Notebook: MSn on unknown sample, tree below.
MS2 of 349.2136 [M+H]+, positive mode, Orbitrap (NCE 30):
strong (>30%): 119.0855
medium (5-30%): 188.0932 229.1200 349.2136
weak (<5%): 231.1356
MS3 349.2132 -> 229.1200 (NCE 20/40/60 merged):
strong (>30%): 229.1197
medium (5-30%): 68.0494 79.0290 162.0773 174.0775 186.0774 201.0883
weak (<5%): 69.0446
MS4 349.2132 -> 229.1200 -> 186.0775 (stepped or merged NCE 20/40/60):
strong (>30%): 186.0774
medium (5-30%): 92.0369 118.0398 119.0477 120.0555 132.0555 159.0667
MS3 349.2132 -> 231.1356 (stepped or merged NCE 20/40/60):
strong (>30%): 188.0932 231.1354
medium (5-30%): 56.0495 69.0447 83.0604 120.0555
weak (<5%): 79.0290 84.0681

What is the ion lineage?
C20H25N6+ -(C9H12)-> C11H13N6+ -(C2H5N)-> C9H8N5+
C20H25N6+ -(C9H10)-> C11H15N6+
FORMULA	C20H24N6
SMILES	Cc1ccc(C)c(CN2CCN(c3ccc(-n4cccn4)nn3)CC2)c1
